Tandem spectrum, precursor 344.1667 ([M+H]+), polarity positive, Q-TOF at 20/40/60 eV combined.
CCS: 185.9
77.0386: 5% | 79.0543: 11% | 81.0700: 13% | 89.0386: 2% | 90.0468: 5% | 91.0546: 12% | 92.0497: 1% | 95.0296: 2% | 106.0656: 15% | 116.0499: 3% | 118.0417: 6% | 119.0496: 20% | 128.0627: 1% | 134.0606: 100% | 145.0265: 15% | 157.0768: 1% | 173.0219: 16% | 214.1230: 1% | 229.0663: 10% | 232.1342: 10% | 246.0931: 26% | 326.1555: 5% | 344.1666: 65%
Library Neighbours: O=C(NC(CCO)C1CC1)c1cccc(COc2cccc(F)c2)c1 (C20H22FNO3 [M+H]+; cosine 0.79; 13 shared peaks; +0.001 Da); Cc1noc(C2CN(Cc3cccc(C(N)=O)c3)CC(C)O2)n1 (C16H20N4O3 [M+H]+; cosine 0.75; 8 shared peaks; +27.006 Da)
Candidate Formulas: C12H21N7O5 (-2.9 ppm), C20H22FNO3 (+3.1 ppm), C12H26FN3O5S (+5.0 ppm), C23H21NO2 (+6.4 ppm); 45 CHNOPSFCl formulas within 10 ppm
Formula: C20H22FNO3
Precursor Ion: C20H23FNO3+
Smiles: O=C(NC1CCC(O)CC1)c1cccc(COc2cccc(F)c2)c1
